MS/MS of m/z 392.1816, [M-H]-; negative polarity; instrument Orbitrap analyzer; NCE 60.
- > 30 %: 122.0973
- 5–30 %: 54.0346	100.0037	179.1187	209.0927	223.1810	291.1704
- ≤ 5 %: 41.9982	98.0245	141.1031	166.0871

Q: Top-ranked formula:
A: C19H27N3O6
Q: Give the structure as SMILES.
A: O=C(O)CNC(=O)C1C(=O)N(C2CCCCC2)C(=O)N(C2CCCCC2)C1=O
Q: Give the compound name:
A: Daprodustat
